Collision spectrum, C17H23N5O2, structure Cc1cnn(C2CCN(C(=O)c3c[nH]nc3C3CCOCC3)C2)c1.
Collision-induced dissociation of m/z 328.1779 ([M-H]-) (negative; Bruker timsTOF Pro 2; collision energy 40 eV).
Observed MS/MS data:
large (above 30% of base peak)	81.0458 [C4H5N2-]; 216.1144 [C12H14N3O-]; 246.1248 [C13H16N3O2-]; 298.1675 [C16H20N5O-]; 328.1782 [C17H22N5O2-]
medium (5-30%)	133.0405 [C7H5N2O-]; 147.0563 [C8H7N2O-]; 159.0563 [C9H7N2O-]; 202.0988 [C11H12N3O-]; 228.1140 [C13H14N3O-]; 310.1671 [C17H20N5O-]
small (below 5%)	122.0485; 134.0487; 148.0637; 149.0722 [C8H9N2O-]; 151.0873 [C8H11N2O-]
